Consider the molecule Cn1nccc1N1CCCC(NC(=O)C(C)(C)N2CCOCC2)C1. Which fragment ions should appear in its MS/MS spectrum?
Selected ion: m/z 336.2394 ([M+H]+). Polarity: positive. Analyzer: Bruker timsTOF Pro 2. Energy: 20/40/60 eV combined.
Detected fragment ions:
128.1079 100
336.2403 80
84.0815 6
164.1191 5
249.1720 2
